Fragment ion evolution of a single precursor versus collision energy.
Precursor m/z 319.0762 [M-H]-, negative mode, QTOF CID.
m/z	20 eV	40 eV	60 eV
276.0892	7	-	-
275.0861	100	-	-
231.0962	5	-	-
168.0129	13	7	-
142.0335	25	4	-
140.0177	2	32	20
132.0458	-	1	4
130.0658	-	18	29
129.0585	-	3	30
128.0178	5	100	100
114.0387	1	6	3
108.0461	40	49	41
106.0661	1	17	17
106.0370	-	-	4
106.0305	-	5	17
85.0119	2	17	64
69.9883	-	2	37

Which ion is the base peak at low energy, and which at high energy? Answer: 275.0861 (C14H15N2O2S-) and 128.0178 (C5H6NOS-), respectively.
{"fragments": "275.0861 C14H15N2O2S-; 168.0129 C7H6NO2S-; 142.0335 C6H8NOS-; 140.0177 C6H6NOS-; 130.0658 C9H8N-; 129.0585 C9H7N-; 128.0178 C5H6NOS-; 106.0661 C7H8N-", "formula": "C15H16N2O4S", "smiles": "c1ccc(NC(=O)Cn2c(C)c(C)sc2=O)c(CC(=O)O)c1"}
